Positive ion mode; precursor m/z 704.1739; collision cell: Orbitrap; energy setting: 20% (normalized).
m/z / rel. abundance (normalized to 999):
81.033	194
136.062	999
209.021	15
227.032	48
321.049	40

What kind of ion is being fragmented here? [M+H]+
What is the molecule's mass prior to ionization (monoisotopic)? 703.1673
Can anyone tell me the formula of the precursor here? C25H35N7O13PS+
Which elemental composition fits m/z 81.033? C5H5O+
Neutral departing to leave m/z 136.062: C20H29N2O13PS
MolecularFormula: C25H34N7O13PS
Please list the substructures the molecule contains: alcohol; methoxy; imidazole; pyrimidine
Structure, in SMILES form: COC1C(OP(=O)(OCC2OC(n3cnc4c(N)ncnc43)CC2O)SCOC(=O)OC(C)C)C(CO)OC1n1ccc(=O)[nH]c1=O
Compound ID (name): Inarigivir soproxil
